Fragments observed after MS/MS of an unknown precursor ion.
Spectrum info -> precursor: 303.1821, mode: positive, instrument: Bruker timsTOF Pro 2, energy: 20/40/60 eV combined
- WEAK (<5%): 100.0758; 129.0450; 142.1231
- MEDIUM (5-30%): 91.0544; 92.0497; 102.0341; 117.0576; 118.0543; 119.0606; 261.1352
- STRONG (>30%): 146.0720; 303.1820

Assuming [M+H]+, subtracting the adduct gives 303.1821 - 1.0073 = 302.1748 Da for the neutral.
Within 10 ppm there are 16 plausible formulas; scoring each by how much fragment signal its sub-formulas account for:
C9H22N10S -0.5 ppm, 21%
C16H22N4O2 +1.8 ppm, 96%
C13H23FN4O3 -2.0 ppm, 25%
C9H19FN10O +6.9 ppm, 30%
C14H21F3N4 +9.9 ppm, 21%
C16H22N4O2 is favoured by the fragmentation data (+1.8 ppm; RDBE 8).
Fragment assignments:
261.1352 C13H17N4O2+, loss of propene (C3H6)
146.0720 C8H8N3+, loss of C8H15NO2
142.1231 C8H16NO+, loss of C8H7N3O
129.0450 C8H5N2+, loss of C8H18N2O2
117.0576 C8H7N+, loss of C8H16N3O2
102.0341 C7H4N+, loss of C9H19N3O2
92.0497 C6H6N+, loss of C10H17N3O2
Fragment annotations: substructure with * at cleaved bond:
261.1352 *OC1CCN(C(=O)Cn2nc(C)c3cccnc32)C1
146.0720 *Cn1nc(C)c2cccnc21
The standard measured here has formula C16H22N4O2 and structure Cc1nn(CC(=O)N2CCC(OC(C)C)C2)c2ncccc12.
